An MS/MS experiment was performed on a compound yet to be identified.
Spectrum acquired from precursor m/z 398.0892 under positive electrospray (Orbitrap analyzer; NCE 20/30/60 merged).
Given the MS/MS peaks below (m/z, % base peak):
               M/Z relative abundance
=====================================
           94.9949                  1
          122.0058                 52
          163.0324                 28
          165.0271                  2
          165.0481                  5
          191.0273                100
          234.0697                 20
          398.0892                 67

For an [M+H]+ ion, the uncharged species has mass 398.0892 - 1.0073 = 397.0819 Da.
90 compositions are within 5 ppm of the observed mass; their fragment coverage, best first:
C16H14F3N5O2S -0.3 ppm, 100%
C11H20N5O7PS -0.5 ppm, 100%
C17H18F2N3O2PS -1.6 ppm, 100%
C11H15ClF3N9S +1.9 ppm, 100%
Both C16H14F3N5O2S and C11H20N5O7PS account for the product ions equally. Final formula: C16H14F3N5O2S (-0.3 ppm, RDBE 11).
Which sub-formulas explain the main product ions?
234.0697 C11H12N3OS+, loss of C5H3F3N2O
191.0273 C9H7N2OS+, loss of C7H8F3N3O
165.0481 C8H9N2S+, loss of C8H6F3N3O2
163.0324 C8H7N2S+, loss of C8H8F3N3O2
Give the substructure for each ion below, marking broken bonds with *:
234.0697 *CCNC(=O)c1cc(-c2cccs2)nn1C
191.0273 *C(=O)c1cc(-c2cccs2)nn1C
165.0481 *c1cc(-c2cccs2)nn1C
163.0324 *c1cc(-c2cccs2)nn1C
The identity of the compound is Cn1nc(-c2cccs2)cc1C(=O)NCCn1nc(C(F)(F)F)ccc1=O, formula C16H14F3N5O2S.
